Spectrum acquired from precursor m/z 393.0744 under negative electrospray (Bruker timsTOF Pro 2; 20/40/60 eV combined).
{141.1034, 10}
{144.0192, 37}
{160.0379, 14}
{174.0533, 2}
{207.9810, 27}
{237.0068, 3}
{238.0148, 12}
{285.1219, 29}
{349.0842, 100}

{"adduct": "[M-H]-", "neutral_mass": "394.0810", "formula": "C15H17F3N2O5S", "fragments": "349.0842 C14H16F3N2O3S-; 207.9810 C7H3F3O2S-; 144.0192 C7H3F3-; 141.1034 C7H13N2O-", "smiles": "CN(C1(C(N)=O)CCCC1)S(=O)(=O)c1ccc(C(=O)O)c(C(F)(F)F)c1", "name": "4-[(1-carbamoylcyclopentyl)(methyl)sulfamoyl]-2-(trifluoromethyl)benzoic acid"}
